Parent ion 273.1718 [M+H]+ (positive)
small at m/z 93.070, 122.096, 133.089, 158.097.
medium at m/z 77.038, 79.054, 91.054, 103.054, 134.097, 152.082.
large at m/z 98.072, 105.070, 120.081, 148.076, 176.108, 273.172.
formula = C15H20N4O
rdbe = 8
smiles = Cc1ccc(NC(=O)CCn2nc(C)nc2C)c(C)c1
name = 3-(3,5-dimethyl-1H-1,2,4-triazol-1-yl)-N-(2,4-dimethylphenyl)propanamide
instrument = Bruker timsTOF Pro 2
collision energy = 20/40/60 eV combined
ccs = 169.6
